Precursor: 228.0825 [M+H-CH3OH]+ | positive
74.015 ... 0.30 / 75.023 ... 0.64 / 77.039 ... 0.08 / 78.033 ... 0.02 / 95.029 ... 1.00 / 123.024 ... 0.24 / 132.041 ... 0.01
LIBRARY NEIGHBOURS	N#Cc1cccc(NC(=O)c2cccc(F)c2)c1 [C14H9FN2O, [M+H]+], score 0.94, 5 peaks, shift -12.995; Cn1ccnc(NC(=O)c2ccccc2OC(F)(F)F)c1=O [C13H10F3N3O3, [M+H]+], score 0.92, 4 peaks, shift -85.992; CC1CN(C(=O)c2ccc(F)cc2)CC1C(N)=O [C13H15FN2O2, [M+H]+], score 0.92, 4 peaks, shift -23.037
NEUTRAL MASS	259.1009
FORMULA	C15H14FNO2
PRECURSOR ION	C14H11FNO+
FRAGMENTS	95.029 C6H4F+, 75.023 C6H3+, 74.015 C6H2+
SMILES	COCc1ccc(NC(=O)c2ccccc2F)cc1
INSTRUMENT	Bruker timsTOF Pro 2
COLLISION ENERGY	60 eV
CCS	142.1
